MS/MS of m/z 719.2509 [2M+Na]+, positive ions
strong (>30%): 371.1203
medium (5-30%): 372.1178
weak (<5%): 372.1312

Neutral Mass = 348.1310
Formula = C16H15F3N6
Instrument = Bruker timsTOF Pro 2
Collision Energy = 40 eV
Ccs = 279.8
